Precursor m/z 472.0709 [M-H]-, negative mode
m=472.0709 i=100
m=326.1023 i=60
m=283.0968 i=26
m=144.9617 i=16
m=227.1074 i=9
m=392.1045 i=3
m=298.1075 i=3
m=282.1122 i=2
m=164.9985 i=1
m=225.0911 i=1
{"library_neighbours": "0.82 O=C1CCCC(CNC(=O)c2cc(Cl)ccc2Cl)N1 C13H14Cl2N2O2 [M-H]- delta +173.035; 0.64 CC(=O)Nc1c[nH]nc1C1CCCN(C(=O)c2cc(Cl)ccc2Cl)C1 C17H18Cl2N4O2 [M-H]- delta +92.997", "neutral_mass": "473.0797", "formula": "C24H21Cl2NO5", "fragments": "326.1023 C18H16NO5-, 283.0968 C17H15O4-, 144.9617 C6H3Cl2-", "class": "Organic acids and derivatives > Carboxylic acids and derivatives > Amino acids, peptides, and analogues", "smiles": "COc1cccc(OC)c1-c1ccc(CC(NC(=O)c2c(Cl)cccc2Cl)C(=O)O)cc1", "instrument": "Orbitrap ID-X", "collision_energy": "NCE 20%"}
